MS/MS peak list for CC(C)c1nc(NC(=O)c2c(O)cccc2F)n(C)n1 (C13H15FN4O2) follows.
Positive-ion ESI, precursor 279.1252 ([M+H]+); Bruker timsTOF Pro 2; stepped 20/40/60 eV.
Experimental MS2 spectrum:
high: 141.1141 [C6H13N4+]
mid: 125.0829, 126.0902, 279.1258 [C13H16FN4O2+]
low: 99.0671 [C3H7N4+], 139.0196 [C7H4FO2+]
